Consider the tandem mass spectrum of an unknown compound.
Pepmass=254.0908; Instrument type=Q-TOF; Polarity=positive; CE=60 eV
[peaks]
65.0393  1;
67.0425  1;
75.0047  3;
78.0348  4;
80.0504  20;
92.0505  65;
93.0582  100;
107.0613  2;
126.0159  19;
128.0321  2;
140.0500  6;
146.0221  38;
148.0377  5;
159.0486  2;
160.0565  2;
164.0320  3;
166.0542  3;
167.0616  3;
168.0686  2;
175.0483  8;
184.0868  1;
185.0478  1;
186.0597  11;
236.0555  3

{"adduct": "[M+H]+", "neutral_mass": "253.0827", "formula": "C12H10F3N3", "rdbe": "8", "smiles": "FC(F)(F)c1ccc(NCc2cccnc2)nc1"}
